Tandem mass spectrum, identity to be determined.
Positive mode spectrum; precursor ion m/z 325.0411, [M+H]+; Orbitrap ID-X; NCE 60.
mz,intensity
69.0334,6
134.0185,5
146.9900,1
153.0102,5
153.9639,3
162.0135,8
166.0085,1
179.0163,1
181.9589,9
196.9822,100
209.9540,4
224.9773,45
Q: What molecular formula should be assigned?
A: C14H13ClN2O3S
Q: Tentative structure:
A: COc1ccc2c(Cl)c(C(=O)NNC(=O)C3CC3)sc2c1
